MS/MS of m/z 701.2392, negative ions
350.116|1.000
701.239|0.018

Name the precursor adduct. [2M-H]-
Assigned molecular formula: C18H22ClNO4
Main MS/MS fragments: 350.116 C18H21ClNO4-
Instrument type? Bruker timsTOF Pro 2
Collision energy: 20 eV
Collision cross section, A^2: 254.9
